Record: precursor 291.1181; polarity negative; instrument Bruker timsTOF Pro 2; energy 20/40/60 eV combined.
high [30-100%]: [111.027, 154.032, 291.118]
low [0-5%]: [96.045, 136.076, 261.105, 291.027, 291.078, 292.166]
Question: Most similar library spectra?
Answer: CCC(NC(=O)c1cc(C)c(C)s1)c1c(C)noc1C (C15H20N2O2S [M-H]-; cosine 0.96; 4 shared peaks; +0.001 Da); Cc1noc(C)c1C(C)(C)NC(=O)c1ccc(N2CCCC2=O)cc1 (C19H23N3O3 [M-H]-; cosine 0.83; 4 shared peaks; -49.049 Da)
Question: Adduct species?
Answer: [M-H]-
Question: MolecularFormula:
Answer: C15H20N2O2S
Question: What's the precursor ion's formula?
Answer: C15H19N2O2S-
Question: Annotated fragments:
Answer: 154.032 C7H8NOS-, 111.027 C6H7S-
Question: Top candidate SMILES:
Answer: c1csc(C(=O)NC(C)(C)c2c(C)noc2C)c1CC
